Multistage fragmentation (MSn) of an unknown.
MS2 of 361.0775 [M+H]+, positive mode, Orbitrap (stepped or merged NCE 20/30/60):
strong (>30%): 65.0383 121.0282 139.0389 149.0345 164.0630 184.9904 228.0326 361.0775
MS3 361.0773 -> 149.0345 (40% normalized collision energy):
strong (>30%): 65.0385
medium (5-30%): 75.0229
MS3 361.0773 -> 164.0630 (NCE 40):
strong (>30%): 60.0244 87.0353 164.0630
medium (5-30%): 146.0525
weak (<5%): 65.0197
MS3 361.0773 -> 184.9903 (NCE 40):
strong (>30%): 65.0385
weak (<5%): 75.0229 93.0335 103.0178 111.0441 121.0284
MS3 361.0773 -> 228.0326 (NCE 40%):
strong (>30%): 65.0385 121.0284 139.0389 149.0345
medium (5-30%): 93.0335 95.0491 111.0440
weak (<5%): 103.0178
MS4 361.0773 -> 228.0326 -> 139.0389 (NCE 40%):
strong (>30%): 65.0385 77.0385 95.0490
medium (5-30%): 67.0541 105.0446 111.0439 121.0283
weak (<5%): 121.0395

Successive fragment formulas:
C13H15F2N4O4S+ -(C6H10F2N4)-> C7H5O4S+
C13H15F2N4O4S+ -(C4H5F2N3)-> C9H10NO4S+
Question: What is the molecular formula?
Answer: C13H14F2N4O4S
Question: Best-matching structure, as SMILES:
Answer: CN(Cc1ncnn1CC(F)F)S(=O)(=O)c1ccc(C(=O)O)cc1
